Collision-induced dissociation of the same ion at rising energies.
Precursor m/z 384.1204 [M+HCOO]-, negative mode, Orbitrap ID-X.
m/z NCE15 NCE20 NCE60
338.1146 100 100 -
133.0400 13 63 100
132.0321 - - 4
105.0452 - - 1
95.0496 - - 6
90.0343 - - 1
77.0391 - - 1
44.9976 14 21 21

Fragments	338.1146 C18H16N3O4-, 44.9976 CHO2-
Formula	C18H17N3O4
Smiles	COC(=O)c1ccc(C(=O)NCCn2cc(-c3ccco3)cn2)cc1
